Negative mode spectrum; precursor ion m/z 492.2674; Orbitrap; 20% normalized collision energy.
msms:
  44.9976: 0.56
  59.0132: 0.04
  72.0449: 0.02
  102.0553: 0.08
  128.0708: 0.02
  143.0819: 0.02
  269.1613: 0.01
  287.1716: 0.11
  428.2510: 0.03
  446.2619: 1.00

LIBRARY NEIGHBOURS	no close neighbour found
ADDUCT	[M+HCOO]-
NEUTRAL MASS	447.2693
FORMULA	C19H37N5O7
CLASS	Organooxygen compounds / Carbohydrates and carbohydrate conjugates
NP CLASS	Carbohydrates; Polyols; Amino cyclitols
SMILES	OC1C(OC2OC(CN)=CCC2N)C(N)CC(N)C1OC1OCC(C)(O)C(NC)C1O
NAME	sisomicin
